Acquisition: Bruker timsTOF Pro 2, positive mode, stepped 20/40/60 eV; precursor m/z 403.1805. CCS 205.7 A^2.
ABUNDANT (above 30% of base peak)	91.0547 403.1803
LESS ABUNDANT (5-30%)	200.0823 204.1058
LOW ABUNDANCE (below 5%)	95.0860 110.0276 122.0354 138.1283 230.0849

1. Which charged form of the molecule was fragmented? [M+H]+
2. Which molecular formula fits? C20H26N4O3S
3. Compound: N-(1-benzyl-1H-pyrazol-4-yl)-1,1-dioxo-1lambda6-thia-4-azaspiro[5.5]undecane-4-carboxamide
4. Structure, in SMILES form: O=C(Nc1cnn(Cc2ccccc2)c1)N1CCS(=O)(=O)C2(CCCCC2)C1
